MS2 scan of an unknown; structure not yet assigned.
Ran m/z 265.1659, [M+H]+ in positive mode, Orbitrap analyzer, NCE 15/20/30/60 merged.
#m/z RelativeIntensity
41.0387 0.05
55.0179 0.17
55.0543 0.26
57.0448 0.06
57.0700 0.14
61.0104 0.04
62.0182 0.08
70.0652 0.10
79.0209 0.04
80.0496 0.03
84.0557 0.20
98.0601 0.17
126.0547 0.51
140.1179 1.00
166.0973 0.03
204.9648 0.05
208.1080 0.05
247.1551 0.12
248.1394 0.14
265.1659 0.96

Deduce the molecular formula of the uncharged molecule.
C13H20N4O2
Putative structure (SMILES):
CC(C)Cn1cc(NC(=O)C2CCNC(=O)C2)cn1
